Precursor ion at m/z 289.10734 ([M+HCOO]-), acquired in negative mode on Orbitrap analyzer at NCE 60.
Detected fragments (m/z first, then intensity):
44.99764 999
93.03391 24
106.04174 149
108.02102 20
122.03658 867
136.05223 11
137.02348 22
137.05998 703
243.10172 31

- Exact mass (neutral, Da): 244.1099
- Give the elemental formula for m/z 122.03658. C7H6O2-
- Neutral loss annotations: CH2O2 (formic acid from the adduct) to 243.10172
- Formula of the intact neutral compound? C15H16O3
- Biosynthesis-based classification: Shikimates and Phenylpropanoids; Stilbenoids
- Which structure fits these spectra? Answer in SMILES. COc1cc(O)cc(CCc2ccccc2O)c1
- Compound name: Batatasin IV
- Typical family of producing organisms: Dioscoreaceae
